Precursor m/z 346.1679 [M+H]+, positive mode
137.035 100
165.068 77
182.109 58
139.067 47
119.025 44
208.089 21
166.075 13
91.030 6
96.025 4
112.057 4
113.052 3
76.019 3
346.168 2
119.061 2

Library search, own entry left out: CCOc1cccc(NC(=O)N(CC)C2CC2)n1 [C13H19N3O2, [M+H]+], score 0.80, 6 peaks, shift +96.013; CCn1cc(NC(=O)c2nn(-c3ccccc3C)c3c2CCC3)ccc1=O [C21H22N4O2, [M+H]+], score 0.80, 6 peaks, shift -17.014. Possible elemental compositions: C9H22ClF2N9O (+0.7 ppm), C17H20FN5O2 (+1.5 ppm), C13H29Cl2N3O3 (+5.9 ppm), C9H21F2N7O5 (+9.9 ppm); 49 CHNOPSFCl formulas within 10 ppm. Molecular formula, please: C17H20FN5O2. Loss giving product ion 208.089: C7H10N2O. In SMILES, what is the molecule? CCOc1ccc(NC(=O)N2CCN(c3ncccc3F)CC2)cn1. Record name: N-(6-ethoxypyridin-3-yl)-4-(3-fluoropyridin-2-yl)piperazine-1-carboxamide. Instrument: Bruker timsTOF Pro 2. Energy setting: stepped 20/40/60 eV. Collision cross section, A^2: 188.9.
